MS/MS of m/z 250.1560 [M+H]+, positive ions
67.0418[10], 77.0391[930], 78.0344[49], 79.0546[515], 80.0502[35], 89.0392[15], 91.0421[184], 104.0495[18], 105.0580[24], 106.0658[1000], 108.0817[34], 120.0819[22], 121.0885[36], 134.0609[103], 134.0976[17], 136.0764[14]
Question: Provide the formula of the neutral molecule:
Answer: C13H19N3O2
Question: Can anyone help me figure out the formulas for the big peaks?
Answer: 106.0658 C7H8N+, 91.0421 C6H5N+, 77.0391 C6H5+
Question: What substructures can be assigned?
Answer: amide, primary amine, pyridine, morpholine
Question: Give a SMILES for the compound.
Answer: Cc1ccc(C(=O)N2CCOC(CN)C2)c(C)n1
Question: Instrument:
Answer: Bruker timsTOF Pro 2
Question: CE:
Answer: 60 eV
